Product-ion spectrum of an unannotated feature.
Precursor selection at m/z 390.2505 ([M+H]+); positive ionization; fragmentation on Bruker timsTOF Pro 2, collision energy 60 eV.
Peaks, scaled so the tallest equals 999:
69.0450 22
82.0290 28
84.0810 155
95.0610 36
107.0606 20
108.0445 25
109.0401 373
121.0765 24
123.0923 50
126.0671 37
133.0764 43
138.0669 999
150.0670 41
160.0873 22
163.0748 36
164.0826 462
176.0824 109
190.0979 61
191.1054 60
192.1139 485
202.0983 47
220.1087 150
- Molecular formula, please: C20H31N5O3
- Tentative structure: CCNC(=O)CC1CCCCN1C(=O)C1CCN(c2nccc(OC)n2)CC1
